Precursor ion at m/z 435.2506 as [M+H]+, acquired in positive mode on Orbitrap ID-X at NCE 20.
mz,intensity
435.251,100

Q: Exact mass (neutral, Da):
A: 434.2430
Q: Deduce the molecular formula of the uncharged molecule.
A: C24H30N6O2
